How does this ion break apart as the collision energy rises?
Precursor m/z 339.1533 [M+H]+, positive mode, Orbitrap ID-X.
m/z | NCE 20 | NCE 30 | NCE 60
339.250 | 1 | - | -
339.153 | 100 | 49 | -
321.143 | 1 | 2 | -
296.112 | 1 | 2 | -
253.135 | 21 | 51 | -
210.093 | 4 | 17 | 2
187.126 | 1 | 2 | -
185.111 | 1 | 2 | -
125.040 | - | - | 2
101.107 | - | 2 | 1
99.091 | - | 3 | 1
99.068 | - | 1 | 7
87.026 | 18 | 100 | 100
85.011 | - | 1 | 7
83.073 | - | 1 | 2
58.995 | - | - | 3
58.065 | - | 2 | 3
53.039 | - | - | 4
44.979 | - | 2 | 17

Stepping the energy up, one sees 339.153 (C17H24FN2O2S+) lose its lead to 87.026 (C4H7S+).
Assign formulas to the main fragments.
253.135 C13H18FN2O2+; 210.093 C11H13FNO2+; 87.026 C4H7S+; 44.979 CHS+
Candidate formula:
C17H23FN2O2S
Structure, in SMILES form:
O=C(COc1ccccc1F)N1CCCN(C2CCSC2)CC1
